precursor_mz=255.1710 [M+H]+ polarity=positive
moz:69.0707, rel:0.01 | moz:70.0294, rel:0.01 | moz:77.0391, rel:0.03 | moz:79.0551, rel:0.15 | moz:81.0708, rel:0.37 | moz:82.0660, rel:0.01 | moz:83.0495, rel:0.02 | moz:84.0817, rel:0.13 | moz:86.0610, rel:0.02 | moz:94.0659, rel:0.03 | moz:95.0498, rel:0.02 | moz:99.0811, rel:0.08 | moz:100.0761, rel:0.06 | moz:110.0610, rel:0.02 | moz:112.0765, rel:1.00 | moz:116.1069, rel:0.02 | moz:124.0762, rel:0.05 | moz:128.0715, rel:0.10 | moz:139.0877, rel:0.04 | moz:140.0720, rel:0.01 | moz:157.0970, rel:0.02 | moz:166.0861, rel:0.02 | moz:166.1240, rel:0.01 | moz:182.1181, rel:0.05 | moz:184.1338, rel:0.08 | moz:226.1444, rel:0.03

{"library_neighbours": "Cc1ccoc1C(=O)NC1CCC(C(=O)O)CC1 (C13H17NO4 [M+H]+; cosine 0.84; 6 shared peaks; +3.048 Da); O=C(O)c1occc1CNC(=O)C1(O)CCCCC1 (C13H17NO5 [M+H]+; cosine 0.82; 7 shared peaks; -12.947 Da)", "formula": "C13H22N2O3", "fragments": "112.0765 C6H10NO+; 81.0708 C6H9+; 79.0551 C6H7+", "diagnostic_ions": "84.0817 = tetrahydropyridinium (piperidine type)", "smiles": "C1NC(=O)CCC1(C)C(=O)NC1CCCOCC1", "instrument": "Bruker timsTOF Pro 2", "collision_energy": "40 eV", "ccs": "161.5"}
